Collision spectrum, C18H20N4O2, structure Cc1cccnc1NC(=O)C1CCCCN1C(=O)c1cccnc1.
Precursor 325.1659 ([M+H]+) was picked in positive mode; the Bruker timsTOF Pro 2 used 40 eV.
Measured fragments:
{"mz_values": [78.035, 106.030, 109.076, 189.103, 217.098],
 "intensity_values": [11, 100, 3, 23, 9]}
